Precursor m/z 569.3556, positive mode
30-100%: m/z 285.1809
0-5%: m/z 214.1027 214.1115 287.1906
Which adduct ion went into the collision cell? [2M+H]+
Neutral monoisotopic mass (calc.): 284.1736
Top-ranked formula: C14H24N2O4
Assign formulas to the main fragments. 285.1809 C14H25N2O4+
List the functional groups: ester; amide; lactam
Deduced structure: CCOC(=O)CN(CC)C(=O)C1CC(=O)N(C(C)C)C1
Instrument: Bruker timsTOF Pro 2
Which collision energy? 20 eV
Collision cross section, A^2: 240.2
